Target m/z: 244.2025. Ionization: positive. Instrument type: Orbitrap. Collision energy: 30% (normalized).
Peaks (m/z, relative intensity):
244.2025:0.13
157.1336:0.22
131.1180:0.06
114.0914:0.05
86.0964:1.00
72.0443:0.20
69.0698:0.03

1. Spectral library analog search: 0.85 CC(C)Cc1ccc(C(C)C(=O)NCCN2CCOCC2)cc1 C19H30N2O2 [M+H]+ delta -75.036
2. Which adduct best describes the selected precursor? [M+H]+
3. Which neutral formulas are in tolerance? C12H25N3O2 (+2.2 ppm)
4. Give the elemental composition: C12H25N3O2
5. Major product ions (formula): 157.1336 C8H17N2O+, 131.1180 C6H15N2O+, 114.0914 C6H12NO+, 86.0964 C5H12N+, 72.0443 C3H6NO+
6. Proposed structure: CCC(C)C(N)C(=O)NCCN1CCOCC1
